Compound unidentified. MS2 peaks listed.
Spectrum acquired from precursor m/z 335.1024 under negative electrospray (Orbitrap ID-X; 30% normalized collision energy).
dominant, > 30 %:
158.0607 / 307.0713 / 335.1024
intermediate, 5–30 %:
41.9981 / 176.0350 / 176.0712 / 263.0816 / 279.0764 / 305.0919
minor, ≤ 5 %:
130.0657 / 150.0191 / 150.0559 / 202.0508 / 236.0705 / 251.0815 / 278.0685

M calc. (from [M-H]-): 335.1024 + 1.0073 = 336.1097 Da
Entry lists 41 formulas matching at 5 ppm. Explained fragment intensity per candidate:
C14H17ClN6O2 -1.4 ppm, 99%
C9H14F2N8O4 -2.8 ppm, 100%
C19H16N2O4 -4.0 ppm, 100%
C10H18FN6O4P -4.3 ppm, 100%
Parsimony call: C19H16N2O4 (-4.0 ppm, RDBE 13) beats C9H14F2N8O4, which covers the fragments equally but needs more heteroatom kinds.
Which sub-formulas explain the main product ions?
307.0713 C17H11N2O4-, loss of ethylene (C2H4)
305.0919 C18H13N2O3-, loss of formaldehyde (CH2O)
279.0764 C16H11N2O3-, loss of C3H4O
263.0816 C16H11N2O2-, loss of C3H4O2
158.0607 C10H8NO-, loss of C9H7NO3
Substructure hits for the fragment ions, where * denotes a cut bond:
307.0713 *Oc1ccc(NC(=O)c2cn(C)c(=O)c3ccccc23)cc1O*
158.0607 *c1cn(C)c(=O)c2ccccc12
The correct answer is CeMMEC1, C19H16N2O4, SMILES Cn1cc(C(=O)Nc2ccc3c(c2)OCCO3)c2ccccc2c1=O.
